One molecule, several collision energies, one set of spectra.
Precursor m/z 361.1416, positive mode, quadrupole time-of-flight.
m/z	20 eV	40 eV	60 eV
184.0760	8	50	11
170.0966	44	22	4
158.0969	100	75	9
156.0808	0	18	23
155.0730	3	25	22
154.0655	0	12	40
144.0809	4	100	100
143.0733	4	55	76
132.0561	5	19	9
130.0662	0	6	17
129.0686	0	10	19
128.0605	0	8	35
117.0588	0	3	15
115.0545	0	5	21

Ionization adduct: [M+H]+
Assigned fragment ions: 132.0561 C7H6N3+; 130.0662 C9H8N+; 117.0588 C8H7N+; 115.0545 C9H7+
Q: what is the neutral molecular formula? C19H16N6O2
Inferred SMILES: c1(N2CCc3c(cccc3-n3nnc(C(=O)O)c3C)C2)ncccc1C#N
